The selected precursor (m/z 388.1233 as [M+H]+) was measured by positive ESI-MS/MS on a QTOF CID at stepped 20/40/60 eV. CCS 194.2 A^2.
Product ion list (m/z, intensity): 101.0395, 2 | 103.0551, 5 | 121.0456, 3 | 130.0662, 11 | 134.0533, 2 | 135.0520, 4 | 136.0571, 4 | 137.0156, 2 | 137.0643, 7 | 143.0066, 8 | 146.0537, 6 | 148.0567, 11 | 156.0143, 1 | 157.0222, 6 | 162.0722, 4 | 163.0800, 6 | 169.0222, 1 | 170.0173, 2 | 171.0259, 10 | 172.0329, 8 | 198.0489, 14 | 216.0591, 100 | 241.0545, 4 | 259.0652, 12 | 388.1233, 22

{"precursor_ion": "C20H20ClFN3O2+", "formula": "C20H19ClFN3O2", "groups": "nitrile; urea; benzene ring; morpholine; aryl fluoride; aryl chloride", "smiles": "CC(NC(=O)N1CCOC(c2ccc(F)c(Cl)c2)C1)c1cccc(C#N)c1"}
